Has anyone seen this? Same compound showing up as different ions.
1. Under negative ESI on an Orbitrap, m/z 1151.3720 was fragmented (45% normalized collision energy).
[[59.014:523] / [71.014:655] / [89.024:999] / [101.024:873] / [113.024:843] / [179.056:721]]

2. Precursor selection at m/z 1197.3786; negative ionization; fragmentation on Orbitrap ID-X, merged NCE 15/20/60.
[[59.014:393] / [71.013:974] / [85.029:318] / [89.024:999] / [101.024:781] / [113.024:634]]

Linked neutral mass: 1152.3793 from 1151.3720 as [M-H]-; 1152.3804 from 1197.3786 as [M+HCOO]-
FORMULA: C42H72O36
FRAGMENTS: from the [M-H]- precursor, 179.056 C6H11O6-, 113.024 C5H5O3-, 101.024 C4H5O3-, 89.024 C3H5O3-, 71.014 C3H3O2-
CLASS: Organic oxygen compounds / Organooxygen compounds
SMILES: C1(CO)OC(COC2(COC3(COC4(COC5(CO)OC(CO)C(O)C5O)OC(CO)C(O)C4O)OC(CO)C(O)C3O)OC(CO)C(O)C2O)(OCC2(OC3OC(CO)C(O)C(O)C3O)OC(CO)C(O)C2O)C(O)C1O
NAME: 1-Kestoheptaose
